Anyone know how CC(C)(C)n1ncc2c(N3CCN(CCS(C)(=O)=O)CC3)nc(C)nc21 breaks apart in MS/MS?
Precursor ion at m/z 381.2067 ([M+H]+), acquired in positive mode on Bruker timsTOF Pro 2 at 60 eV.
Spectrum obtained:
peak_mz | norm. int.
----- | -----
202.1093 | 46
176.0937 | 100
174.0782 | 3
163.0855 | 3
162.0784 | 5
150.0784 | 11
150.0586 | 3
149.0827 | 3
148.0869 | 11
133.0516 | 41
108.0677 | 9
107.0610 | 3
CCS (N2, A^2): 187.3
